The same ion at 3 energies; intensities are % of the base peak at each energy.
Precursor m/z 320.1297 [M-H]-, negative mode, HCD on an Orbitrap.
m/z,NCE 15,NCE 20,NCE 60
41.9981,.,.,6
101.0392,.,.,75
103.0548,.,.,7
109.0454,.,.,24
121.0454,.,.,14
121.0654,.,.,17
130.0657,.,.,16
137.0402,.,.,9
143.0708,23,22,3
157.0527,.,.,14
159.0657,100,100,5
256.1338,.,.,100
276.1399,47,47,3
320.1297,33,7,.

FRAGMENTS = 276.1399 C16H19FNO2-, 256.1338 C16H18NO2-, 157.0527 C10H7NO-, 130.0657 C9H8N-, 121.0654 C8H9O-, 121.0454 C8H6F-, 109.0454 C7H6F-, 101.0392 C8H5-
FORMULA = C17H20FNO4
SMILES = C1(C)(C(=O)N2CCc3cc(F)c(C(=O)O)cc3C2)CCCOC1
NAME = 6-fluoro-2-(3-methyloxane-3-carbonyl)-1,2,3,4-tetrahydroisoquinoline-7-carboxylic acid
